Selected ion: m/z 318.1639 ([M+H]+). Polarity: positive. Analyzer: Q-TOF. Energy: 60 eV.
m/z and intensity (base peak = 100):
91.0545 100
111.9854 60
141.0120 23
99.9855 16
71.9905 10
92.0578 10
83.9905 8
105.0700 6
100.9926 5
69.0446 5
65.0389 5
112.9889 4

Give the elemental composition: C17H23N3OS
SMILES: CCCC(CCc1ccccc1)NC(=O)c1csc(CN)n1
